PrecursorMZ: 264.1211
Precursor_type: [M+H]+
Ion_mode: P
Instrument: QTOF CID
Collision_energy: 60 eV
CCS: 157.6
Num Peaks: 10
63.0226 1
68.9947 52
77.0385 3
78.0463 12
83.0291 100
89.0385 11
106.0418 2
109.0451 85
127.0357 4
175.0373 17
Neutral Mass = 263.1133
Precursor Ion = C12H17F3NO2+
Diagnostic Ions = 77.0385 = phenyl
Formula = C12H16F3NO2
Groups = alcohol, secondary amine, benzene ring, trifluoromethyl
Smiles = CCC(CO)NCc1cccc(OC(F)(F)F)c1
